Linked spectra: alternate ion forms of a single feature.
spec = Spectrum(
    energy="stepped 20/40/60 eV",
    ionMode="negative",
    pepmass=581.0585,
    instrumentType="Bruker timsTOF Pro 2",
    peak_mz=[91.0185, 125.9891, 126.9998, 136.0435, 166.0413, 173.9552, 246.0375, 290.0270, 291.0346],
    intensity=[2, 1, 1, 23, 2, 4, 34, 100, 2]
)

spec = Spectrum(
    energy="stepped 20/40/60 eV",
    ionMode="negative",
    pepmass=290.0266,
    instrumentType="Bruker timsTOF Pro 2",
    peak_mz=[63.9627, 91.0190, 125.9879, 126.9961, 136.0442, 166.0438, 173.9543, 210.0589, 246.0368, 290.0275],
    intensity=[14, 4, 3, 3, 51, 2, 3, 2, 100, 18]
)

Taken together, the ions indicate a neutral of 291.0329 from 581.0585 as [2M-H]-, 291.0339 from 290.0266 as [M-H]-.
1. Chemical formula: C11H14ClNO4S
2. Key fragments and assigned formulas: from the [M-H]- precursor, 246.0368 C10H13ClNO2S-, 136.0442 C4H10NO2S-, 91.0190 C6H3O-, 63.9627 O2S-
3. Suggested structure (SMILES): CC(C)(C)NS(=O)(=O)c1cc(C(=O)O)ccc1Cl
